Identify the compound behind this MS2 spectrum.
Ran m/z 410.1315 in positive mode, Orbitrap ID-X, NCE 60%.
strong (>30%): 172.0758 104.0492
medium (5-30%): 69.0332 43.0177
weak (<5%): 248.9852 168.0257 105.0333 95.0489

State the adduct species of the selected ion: [M+H]+. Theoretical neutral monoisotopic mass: 409.1238. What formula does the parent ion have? C22H18F2N3O3+. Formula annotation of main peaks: 172.0758 C11H10NO+. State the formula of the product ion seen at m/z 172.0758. C11H10NO+. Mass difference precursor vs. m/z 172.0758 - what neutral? C11H8F2N2O2. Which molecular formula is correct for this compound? C22H17F2N3O3. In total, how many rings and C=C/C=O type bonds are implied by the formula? 15. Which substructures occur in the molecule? benzene ring, pyrimidine, aryl fluoride. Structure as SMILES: Cc1oc(-c2ccccc2)nc1Cn1c(=O)n(C2CC2)c(=O)c2cc(F)c(F)cc21.
